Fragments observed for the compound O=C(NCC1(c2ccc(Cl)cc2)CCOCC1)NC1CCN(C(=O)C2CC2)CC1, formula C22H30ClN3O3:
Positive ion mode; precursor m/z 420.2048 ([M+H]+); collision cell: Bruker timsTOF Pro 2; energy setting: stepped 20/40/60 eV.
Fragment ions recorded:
| m/z | rel. int. |
|---|---|
| 169.134 | 999 |
| 420.206 | 652 |
| 152.108 | 517 |
| 125.016 | 508 |
| 84.082 | 365 |
| 163.032 | 308 |
| 195.114 | 306 |
| 226.100 | 279 |
| 127.087 | 216 |
| 191.063 | 191 |
| 128.062 | 86 |
| 110.061 | 73 |
| 165.047 | 69 |
| 101.108 | 67 |
| 209.074 | 63 |
| 156.094 | 56 |
| 127.055 | 49 |
| 69.034 | 46 |
| 138.995 | 36 |
| 130.078 | 32 |
CCS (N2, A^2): 196.0
